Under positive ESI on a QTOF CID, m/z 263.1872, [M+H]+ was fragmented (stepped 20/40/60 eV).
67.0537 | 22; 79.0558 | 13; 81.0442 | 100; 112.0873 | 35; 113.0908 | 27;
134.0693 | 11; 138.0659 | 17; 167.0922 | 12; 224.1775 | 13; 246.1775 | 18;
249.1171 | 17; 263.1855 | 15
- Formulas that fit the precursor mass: C14H22N4O (+2.1 ppm), C14H30S2 (+3.9 ppm), C13H27ClN2O (-4.8 ppm), C13H26O5 (+7.2 ppm); 7 CHNOPSFCl formulas within 10 ppm
- What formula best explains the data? C14H22N4O
- Assign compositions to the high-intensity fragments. 138.0659 C6H8N3O+; 112.0873 C5H10N3+; 81.0442 C4H5N2+; 79.0558 C6H7+; 67.0537 C5H7+
- Functional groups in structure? urea; pyrazole
- Tentative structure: CN(Cc1cc[nH]n1)C(=O)NCC1(C2CC2)CCC1
- Name: 3-[(1-cyclopropylcyclobutyl)methyl]-1-methyl-1-[(1H-pyrazol-3-yl)methyl]urea
